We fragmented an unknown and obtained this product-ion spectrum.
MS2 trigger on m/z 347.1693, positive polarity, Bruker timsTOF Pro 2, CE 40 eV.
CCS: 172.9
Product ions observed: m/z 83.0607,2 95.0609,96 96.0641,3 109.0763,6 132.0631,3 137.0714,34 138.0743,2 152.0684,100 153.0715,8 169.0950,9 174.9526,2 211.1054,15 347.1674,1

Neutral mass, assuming [M+H]+: 347.1693 - 1.0073 = 346.1620 Da.
Mass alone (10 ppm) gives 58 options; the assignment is C15H21F3N4O2, error +1.0 ppm, RDBE 6.
Key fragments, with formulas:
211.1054 C8H14F3N2O+, loss of C7H8N2O
169.0950 C6H12F3N2+, loss of C9H10N2O2
152.0684 C6H9F3N+, loss of C9H13N3O2
137.0714 C7H9N2O+, loss of C8H13F3N2O
109.0763 C6H9N2+, loss of C9H13F3N2O2
95.0609 C5H7N2+, loss of C10H15F3N2O2
Parts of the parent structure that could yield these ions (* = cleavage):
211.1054 *N1CC(NC(C)=O)CCC1C(F)(F)F
169.0950 *NC1CCC(C(F)(F)F)N(*)C1
152.0684 *C1CCC(C(F)(F)F)N(*)C1
137.0714 *C(=O)CCc1ccnn1C
Record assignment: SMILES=CC(=O)NC1CCC(C(F)(F)F)N(C(=O)CCc2ccnn2C)C1; formula=C15H21F3N4O2
Chiral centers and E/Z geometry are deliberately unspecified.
